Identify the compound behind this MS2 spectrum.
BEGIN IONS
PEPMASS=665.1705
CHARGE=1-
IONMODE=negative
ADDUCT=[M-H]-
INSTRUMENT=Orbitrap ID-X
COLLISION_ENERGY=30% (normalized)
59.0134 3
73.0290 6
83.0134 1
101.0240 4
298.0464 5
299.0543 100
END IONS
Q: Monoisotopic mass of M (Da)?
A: 666.1796
Q: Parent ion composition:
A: C30H33O17-
Q: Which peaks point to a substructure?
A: 59.0134 = acetate or sugar cross-ring ion
Q: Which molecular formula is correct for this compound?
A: C30H34O17
Q: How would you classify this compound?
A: Flavonoids / Flavonoid glycosides
Q: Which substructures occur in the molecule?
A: ester, phenol, alcohol, methoxy, glycoside, benzene ring
Q: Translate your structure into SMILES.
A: COc1ccc(-c2cc(=O)c3c(O)cc(OC4OC(CO)C(O)C(O)C4OC4OC(COC(C)=O)C(O)C(O)C4O)c(O)c3o2)cc1
Q: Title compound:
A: 7-[2-O-(6-O-Acetyl-beta-D-allopyranosyl)-beta-D-glucopyranosyloxy]-5,8-dihydroxy-4'-methoxyflavone
